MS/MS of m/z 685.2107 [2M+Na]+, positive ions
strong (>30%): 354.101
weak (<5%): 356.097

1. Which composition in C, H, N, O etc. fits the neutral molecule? C15H17N5O2S
2. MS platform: Bruker timsTOF Pro 2
3. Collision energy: 20/40/60 eV combined
4. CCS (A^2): 232.5
